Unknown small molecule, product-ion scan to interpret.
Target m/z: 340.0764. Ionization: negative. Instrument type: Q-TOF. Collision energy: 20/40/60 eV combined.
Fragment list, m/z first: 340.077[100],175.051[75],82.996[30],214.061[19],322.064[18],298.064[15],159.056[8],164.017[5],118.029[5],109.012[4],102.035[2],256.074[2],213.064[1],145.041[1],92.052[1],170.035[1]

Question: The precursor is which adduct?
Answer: [M-H]-
Question: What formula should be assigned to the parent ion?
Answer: C17H14N3O3S-
Question: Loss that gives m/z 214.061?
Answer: C6H6OS
Question: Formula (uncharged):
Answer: C17H15N3O3S
Question: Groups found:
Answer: amide; benzene ring; thiophene
Question: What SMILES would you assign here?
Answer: CNC(=O)c1ccccc1NC(=O)c1nc(-c2cccs2)oc1C
